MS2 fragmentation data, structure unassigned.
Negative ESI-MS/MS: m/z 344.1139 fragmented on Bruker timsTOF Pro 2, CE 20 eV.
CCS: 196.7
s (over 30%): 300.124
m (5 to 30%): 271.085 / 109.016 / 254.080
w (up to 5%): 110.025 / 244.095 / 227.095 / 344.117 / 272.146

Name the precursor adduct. [M-H]-. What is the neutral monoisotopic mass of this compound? 345.1212. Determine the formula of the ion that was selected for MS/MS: C18H18NO6-. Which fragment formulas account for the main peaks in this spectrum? 300.124 C17H18NO4-, 271.085 C15H13NO4-, 254.080 C15H12NO3-, 110.025 C5H4NO2-. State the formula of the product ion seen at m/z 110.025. C5H4NO2-. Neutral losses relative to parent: CO2 (carbon dioxide) to 300.124. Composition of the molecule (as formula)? C18H19NO6. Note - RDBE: 10. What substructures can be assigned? carboxylic acid; amide; benzene ring; furan. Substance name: 5-{[(5-ethoxy-2-methyl-2,3-dihydro-1-benzofuran-6-yl)methyl]carbamoyl}furan-2-carboxylic acid. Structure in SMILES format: CCOc1cc2c(cc1CNC(=O)c1ccc(C(=O)O)o1)OC(C)C2.
